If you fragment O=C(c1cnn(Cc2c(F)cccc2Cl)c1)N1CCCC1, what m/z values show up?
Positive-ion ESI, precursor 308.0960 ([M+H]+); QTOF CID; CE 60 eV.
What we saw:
# TALL, >30%
143.006
# MEDIUM, 5-30%
107.030	108.037
# SHORT, <5%
116.991
CCS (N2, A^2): 168.5
